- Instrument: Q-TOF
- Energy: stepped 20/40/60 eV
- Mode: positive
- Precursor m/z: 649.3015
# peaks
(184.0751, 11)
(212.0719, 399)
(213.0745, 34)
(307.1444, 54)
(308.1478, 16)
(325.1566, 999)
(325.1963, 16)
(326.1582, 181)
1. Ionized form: [2M+H]+
2. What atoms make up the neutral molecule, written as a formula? C19H20N2O3
3. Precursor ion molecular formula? C38H41N4O6+
4. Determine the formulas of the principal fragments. 325.1566 C19H21N2O3+, 307.1444 C19H19N2O2+, 212.0719 C13H10NO2+
5. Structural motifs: amide, alcohol, methoxy, benzene ring, pyridine, pyrrolidine
6. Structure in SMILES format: COc1ccc(C(=O)N2CC(O)C3(CC3)C2)cc1-c1ccccn1
